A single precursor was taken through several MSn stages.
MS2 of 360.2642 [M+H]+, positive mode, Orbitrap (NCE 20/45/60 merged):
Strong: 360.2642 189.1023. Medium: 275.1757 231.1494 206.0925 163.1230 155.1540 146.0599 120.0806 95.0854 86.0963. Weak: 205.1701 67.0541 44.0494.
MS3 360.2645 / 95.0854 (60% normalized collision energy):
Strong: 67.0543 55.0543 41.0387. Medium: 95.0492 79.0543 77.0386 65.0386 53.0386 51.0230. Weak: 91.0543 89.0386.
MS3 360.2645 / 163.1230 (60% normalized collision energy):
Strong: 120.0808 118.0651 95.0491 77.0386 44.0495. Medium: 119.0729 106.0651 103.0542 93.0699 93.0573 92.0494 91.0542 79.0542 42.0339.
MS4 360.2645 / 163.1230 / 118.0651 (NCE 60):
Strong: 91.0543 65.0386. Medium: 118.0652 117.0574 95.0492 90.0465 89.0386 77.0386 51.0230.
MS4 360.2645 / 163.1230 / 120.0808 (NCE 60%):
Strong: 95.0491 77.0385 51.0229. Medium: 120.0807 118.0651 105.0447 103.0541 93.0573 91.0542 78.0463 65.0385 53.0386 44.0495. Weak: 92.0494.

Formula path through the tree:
C21H34N3O2+, minus C14H23N3O2 gives C7H11+
C21H34N3O2+, minus C11H19NO2 gives C10H15N2+, minus C2H7N gives C8H8N+
C21H34N3O2+, minus C11H19NO2 gives C10H15N2+, minus C2H5N gives C8H10N+
1. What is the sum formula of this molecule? C21H33N3O2
2. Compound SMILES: CC(C)N1CCN(c2ccc(C(=O)NCC3CCCCC3O)cc2)CC1
